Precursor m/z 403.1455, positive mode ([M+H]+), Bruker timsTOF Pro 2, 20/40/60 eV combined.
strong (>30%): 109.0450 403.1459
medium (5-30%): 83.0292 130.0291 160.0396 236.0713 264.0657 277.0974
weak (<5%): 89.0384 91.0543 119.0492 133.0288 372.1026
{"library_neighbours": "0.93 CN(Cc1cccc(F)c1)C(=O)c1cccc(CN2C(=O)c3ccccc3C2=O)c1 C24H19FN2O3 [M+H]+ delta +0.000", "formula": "C24H19FN2O3", "precursor_ion": "C24H20FN2O3+", "smiles": "CN(Cc1ccccc1F)C(=O)c1cccc(CN2C(=O)c3ccccc3C2=O)c1"}
